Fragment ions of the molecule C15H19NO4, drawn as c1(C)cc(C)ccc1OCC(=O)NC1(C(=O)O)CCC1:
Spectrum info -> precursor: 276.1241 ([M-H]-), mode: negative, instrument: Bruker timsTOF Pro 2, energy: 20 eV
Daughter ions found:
low abundance (≤ 5 %)	248.0929 [C13H14NO4-],204.1031 [C12H14NO2-],174.1284 [C12H16N-]
less abundant (5–30 %)	161.0603 [C10H9O2-],146.0976 [C10H12N-],126.0198 [C5H4NO3-],114.0564 [C5H8NO2-]
abundant (> 30 %)	276.1236 [C15H18NO4-],154.0507 [C7H8NO3-],124.0406 [C6H6NO2-],121.0663 [C8H9O-]
